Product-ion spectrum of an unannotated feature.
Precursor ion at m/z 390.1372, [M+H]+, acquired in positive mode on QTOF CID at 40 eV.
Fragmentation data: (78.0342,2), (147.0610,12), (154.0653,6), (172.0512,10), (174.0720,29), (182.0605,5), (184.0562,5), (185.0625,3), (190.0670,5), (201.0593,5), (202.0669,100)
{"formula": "C21H16FN5O2", "smiles": "O=C(NCc1cccnc1Oc1cccc(F)c1)c1cnn(-c2ccccc2)n1"}
